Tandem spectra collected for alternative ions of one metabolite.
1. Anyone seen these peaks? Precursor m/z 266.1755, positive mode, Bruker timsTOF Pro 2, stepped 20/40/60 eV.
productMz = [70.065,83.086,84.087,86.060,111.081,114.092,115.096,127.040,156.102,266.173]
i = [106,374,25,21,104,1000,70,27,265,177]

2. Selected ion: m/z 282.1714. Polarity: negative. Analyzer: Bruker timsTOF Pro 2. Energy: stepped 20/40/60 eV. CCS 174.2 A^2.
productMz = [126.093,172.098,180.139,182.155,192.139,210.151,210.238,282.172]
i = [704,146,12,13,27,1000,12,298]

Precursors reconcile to 283.1788 from 266.1755 as [M+H-H2O]+; 283.1787 from 282.1714 as [M-H]-.
Formula	C15H25NO4
Fragments	from the [M+H-H2O]+ precursor, 156.102 C8H14NO2+, 114.092 C6H12NO+, 111.081 C7H11O+, 83.086 C6H11+, 70.065 C4H8N+
Smiles	O=C(O)CCN(CC1CCCO1)C(=O)C1CCCCC1
